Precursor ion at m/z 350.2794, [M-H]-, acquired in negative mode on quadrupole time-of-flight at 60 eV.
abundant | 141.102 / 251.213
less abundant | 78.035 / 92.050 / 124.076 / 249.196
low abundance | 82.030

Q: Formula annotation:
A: C20H37N3O2
Q: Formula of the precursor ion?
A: C20H36N3O2-
Q: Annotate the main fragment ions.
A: 251.213 C15H27N2O-, 249.196 C15H25N2O-, 141.102 C7H13N2O-, 124.076 C7H10NO-, 92.050 C6H6N-, 82.030 C4H4NO-, 78.035 C5H4N-
Q: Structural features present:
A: amide, urea, piperidine, long alkyl chain
Q: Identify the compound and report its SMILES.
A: CC(C)CNC(=O)N1CCCC(CC(=O)NC2CCCCCCC2)C1
